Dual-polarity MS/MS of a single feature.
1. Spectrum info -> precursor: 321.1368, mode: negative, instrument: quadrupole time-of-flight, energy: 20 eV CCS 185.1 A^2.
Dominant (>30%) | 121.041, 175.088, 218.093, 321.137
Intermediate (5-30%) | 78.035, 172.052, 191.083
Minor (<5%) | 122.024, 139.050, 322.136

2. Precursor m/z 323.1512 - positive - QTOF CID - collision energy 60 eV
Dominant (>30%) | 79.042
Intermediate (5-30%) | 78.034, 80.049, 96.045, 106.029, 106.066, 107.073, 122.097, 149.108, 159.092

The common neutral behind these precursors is 322.1441 from 321.1368 as [M-H]-, 322.1439 from 323.1512 as [M+H]+.
- Elemental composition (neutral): C18H18N4O2
- Peak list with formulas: from the [M+H]+ precursor, 149.108 C9H13N2+, 96.045 C5H6NO+, 80.049 C5H6N+, 79.042 C5H5N+, 78.034 C5H4N+
- Inferred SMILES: c1cc(C(=O)NC(c2nc(-c3ccccc3)no2)C(C)C)ccn1
- Best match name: N-[2-methyl-1-(3-phenyl-1,2,4-oxadiazol-5-yl)propyl]pyridine-4-carboxamide
